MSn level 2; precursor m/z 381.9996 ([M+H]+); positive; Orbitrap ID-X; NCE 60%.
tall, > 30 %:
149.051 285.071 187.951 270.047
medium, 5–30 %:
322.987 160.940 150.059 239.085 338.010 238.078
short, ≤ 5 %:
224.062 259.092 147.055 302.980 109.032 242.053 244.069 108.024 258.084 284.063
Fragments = 285.071 C15H9F2N3O+, 270.047 C14H6F2N3O+, 187.951 C6H4BrFN+, 150.059 C8H7FN2+, 149.051 C8H6FN2+
Formula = C15H10BrF2N3O2
Rdbe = 11
Groups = carboxylic acid, aniline nitrogen, benzene ring, imidazole, aryl fluoride, aryl bromide
Smiles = Cn1cnc2c(F)c(Nc3ccc(Br)cc3F)c(C(=O)O)cc21
